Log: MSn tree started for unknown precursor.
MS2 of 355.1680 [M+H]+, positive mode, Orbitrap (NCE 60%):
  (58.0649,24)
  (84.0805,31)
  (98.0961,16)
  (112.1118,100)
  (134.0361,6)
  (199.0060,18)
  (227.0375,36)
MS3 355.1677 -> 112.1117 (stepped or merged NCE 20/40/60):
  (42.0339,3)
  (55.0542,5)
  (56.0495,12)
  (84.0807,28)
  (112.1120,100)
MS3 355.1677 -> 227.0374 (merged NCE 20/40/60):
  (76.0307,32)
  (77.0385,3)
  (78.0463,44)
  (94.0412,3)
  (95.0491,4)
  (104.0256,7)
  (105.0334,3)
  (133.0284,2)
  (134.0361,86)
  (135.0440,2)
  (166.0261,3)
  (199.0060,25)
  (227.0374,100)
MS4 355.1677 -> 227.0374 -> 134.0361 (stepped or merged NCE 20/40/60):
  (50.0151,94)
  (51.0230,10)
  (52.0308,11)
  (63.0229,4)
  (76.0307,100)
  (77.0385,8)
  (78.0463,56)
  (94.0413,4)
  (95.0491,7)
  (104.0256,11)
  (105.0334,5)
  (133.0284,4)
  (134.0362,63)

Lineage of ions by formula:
C17H27N2O4S+ -(C10H13NO4S)-> C7H14N+
C17H27N2O4S+ -(C7H16N2)-> C10H11O4S+ -(C2H5O2S)-> C8H6O2+
Determine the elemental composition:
C17H26N2O4S
Q: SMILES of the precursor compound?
CCN1CCCC1CNC(=O)c1cc(S(=O)(=O)CC)ccc1OC
Name:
Sultopride
